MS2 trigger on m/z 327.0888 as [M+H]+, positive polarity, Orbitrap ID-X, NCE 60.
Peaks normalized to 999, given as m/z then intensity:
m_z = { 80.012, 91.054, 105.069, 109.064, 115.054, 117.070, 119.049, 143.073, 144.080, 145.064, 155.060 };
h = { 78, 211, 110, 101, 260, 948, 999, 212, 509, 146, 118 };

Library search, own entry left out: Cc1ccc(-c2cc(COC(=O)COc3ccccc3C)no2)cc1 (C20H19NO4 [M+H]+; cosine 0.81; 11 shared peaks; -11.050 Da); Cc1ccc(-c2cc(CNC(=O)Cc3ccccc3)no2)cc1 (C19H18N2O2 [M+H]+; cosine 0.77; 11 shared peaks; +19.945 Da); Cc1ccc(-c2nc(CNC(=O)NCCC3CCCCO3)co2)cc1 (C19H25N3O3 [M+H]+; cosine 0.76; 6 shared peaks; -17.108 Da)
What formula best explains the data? C18H15ClN2O2
MS2 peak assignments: 155.060 C10H7N2+; 144.080 C10H10N+; 143.073 C10H9N+; 119.049 C8H7O+; 91.054 C7H7+; 80.012 C4H2NO+
Putative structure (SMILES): c1cc(C)ccc1-c1cc(CC(=O)Nc2ccc(Cl)cc2)no1
